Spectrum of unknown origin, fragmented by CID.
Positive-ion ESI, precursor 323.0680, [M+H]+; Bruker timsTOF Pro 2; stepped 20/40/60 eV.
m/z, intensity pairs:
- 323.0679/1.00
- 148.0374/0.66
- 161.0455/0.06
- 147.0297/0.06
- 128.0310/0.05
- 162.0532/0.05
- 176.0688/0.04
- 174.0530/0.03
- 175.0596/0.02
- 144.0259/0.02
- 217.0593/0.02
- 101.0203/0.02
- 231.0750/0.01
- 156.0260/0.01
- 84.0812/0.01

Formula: C12H13F3N2O3S
Smiles: N1(C(=O)c2ccncc2C(F)(F)F)CCS(=O)(=O)C(C)C1
